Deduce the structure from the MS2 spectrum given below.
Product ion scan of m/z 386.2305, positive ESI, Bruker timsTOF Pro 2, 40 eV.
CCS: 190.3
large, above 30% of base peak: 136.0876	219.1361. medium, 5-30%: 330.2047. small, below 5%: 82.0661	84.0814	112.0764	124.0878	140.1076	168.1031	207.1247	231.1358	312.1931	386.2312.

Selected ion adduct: [M+H]+. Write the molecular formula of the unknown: C19H27N7O2. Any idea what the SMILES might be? CCC(=O)N1CCCC(C(=O)Nc2cnn(Cc3nnc4n3CCCC4)c2)C1.
